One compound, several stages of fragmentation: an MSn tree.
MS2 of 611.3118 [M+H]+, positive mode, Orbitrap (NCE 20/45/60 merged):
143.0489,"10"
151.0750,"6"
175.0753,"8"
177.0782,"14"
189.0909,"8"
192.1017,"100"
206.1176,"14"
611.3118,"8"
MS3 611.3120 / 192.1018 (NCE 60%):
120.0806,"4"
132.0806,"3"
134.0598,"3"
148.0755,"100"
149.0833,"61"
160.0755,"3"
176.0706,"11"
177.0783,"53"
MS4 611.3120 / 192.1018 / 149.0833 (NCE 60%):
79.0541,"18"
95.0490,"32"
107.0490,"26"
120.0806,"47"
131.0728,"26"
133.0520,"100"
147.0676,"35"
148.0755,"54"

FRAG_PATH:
C37H43N2O6+, minus C26H29NO4 gives C11H14NO2+, minus C2H3O gives C9H11NO+
Q: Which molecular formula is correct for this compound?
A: C37H42N2O6
Q: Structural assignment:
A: c12cc(OC)c(OC)cc1C(Cc1ccc(Oc3cc(CC4c5cc(O)c(OC)cc5CCN4C)ccc3O)cc1)N(C)CC2
Q: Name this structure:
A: Daurisoline
Q: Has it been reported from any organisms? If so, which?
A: Menispermum dauricum, Huberantha nitidissima
